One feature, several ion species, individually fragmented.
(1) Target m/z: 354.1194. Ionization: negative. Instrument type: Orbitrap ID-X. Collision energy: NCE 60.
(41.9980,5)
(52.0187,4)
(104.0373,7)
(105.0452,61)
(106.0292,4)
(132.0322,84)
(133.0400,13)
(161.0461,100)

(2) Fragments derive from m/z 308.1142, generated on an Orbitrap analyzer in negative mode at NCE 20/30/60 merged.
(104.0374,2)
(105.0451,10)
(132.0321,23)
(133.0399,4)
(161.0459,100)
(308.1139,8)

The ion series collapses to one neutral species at 309.1212 from 354.1194 as [M+HCOO]-, 309.1215 from 308.1142 as [M-H]-.
Write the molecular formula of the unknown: C16H15N5O2. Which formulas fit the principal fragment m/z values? from the [M-H]- precursor, 161.0459 C7H5N4O-. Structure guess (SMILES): O=C(NCCc1ccccc1)Nc1ccc2[nH]nnc(=O)c2c1.
